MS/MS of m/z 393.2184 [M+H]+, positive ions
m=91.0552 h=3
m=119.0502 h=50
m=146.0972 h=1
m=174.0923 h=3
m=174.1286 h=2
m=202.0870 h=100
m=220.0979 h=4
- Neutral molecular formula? C24H28N2O3
- Give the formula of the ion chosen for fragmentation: C24H29N2O3+
- Determine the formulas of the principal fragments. 202.0870 C12H12NO2+, 174.0923 C11H12NO+, 119.0502 C8H7O+, 91.0552 C7H7+
- Key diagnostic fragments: 91.0552 = benzyl/tropylium
- Proposed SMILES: O=C1CCCN1Cc1cccc(C(=O)N2CCC(c3ccccc3)C(CO)C2)c1
- Instrument: Bruker timsTOF Pro 2
- Which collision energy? 40 eV
- CCS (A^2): 195.6
